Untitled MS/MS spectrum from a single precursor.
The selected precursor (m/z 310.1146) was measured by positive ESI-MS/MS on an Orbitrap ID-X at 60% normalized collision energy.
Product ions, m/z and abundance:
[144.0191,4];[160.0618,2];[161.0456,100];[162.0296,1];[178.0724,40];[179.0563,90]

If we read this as [M+H]+, the neutral should be 310.1146 - 1.0073 = 309.1073 Da.
Accurate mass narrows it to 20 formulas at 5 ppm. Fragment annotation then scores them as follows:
C12H15N5O5 0.0 ppm, 100%
C12H23NO4S2 +1.5 ppm, 97%
C8H19F3N3O4P +2.6 ppm, 98%
C13H11N9O -4.3 ppm, 62%
C13H16FN5OS +4.4 ppm, 62%
Fragment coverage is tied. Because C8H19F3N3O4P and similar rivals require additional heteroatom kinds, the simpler C12H15N5O5 is chosen (0.0 ppm; RDBE 8).
Going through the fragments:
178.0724 C7H8N5O+, loss of an anhydropentose (C5H8O4)
161.0456 C7H5N4O+, loss of C5H11NO4
144.0191 C7H2N3O+, loss of C5H14N2O4
Give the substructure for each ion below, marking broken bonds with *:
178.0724 *n1cc(C(N)=O)c2c(N)ncnc21
What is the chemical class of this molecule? Nucleosides, nucleotides, and analogues > Pyrrolopyrimidine nucleosides and nucleotides
From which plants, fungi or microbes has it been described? Streptomyces sparsogenes
Top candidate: sangivamycin, C12H15N5O5, SMILES NC(=O)c1cn(C2OC(CO)C(O)C2O)c2ncnc(N)c12
Configuration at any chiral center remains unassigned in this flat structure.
